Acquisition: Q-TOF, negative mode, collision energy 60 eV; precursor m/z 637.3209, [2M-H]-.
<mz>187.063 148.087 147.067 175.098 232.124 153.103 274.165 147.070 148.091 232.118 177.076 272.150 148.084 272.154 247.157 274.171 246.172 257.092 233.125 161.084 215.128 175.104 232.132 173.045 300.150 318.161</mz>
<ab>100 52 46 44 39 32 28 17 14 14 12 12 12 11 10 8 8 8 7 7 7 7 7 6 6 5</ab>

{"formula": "C15H21N5O3", "fragments": "272.154 C14H18N5O-; 246.172 C13H20N5-; 187.063 C9H7N4O-; 161.084 C8H9N4-; 148.087 C8H10N3-", "groups": "carboxylic acid, amide, pyrazole", "smiles": "CCCN(CC(=O)O)C(=O)c1cn(C)nc1-c1cnn(CC)c1", "name": "2-(1-{1'-ethyl-1-methyl-1H,1'H-[3,4'-bipyrazol]-4-yl}-N-propylformamido)acetic acid"}
